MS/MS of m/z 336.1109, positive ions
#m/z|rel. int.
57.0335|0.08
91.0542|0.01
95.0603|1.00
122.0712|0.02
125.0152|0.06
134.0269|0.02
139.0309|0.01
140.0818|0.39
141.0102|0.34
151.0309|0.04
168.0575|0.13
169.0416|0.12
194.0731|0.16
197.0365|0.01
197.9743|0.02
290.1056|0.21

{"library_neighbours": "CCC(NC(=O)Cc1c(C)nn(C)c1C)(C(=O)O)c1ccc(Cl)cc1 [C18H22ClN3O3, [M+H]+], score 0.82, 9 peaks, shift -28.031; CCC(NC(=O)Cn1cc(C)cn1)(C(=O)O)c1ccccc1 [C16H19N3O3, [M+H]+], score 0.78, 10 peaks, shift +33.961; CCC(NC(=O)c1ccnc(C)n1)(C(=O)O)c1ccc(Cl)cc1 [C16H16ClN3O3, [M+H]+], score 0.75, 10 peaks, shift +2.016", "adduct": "[M+H]+", "formula": "C16H18ClN3O3", "precursor_ion": "C16H19ClN3O3+", "fragments": "141.0102 C7H6ClO+, 140.0818 C6H10N3O+, 95.0603 C5H7N2+", "diagnostic_ions": "125.0152 = chlorobenzyl", "groups": "carboxylic acid; amide; benzene ring; pyrazole; aryl chloride", "smiles": "C(=O)(O)C(CC)(NC(=O)C(C)n1cccn1)c1ccc(Cl)cc1", "instrument": "Orbitrap ID-X", "collision_energy": "30% (normalized)"}
